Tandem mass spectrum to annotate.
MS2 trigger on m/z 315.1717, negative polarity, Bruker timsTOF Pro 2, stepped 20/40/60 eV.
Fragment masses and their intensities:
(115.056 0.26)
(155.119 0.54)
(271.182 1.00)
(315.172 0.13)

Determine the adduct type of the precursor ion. [M-H]-. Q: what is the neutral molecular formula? C18H24N2O3. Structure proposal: CC1(C)CCN(CC(=O)NC2CC(C(=O)O)c3ccccc32)C1.
